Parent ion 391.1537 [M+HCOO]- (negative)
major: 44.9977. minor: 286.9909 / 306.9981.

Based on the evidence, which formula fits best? C16H19FN6O2
Give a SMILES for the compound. Cc1nnnn1-c1ccc(C(=O)N2CCCC2C(=O)N(C)C)c(F)c1
Instrument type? Orbitrap ID-X
Collision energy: NCE 15
